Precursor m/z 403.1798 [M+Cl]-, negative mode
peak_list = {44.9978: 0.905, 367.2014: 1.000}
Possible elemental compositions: C15H34ClN4O2P (-1.1 ppm), C22H28N2O3 (+1.1 ppm), C19H32ClF3O (+2.8 ppm), C18H32F3O2P (+3.3 ppm); 21 CHNOPSFCl formulas within 5 ppm
Molecular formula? C22H28N2O3
What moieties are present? amide; methoxy; benzene ring
Compound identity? Methoxyfenozide
Write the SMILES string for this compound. COc1cccc(C(=O)NN(C(=O)c2cc(C)cc(C)c2)C(C)(C)C)c1C
Which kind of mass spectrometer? Orbitrap ID-X
CE: 20% (normalized)
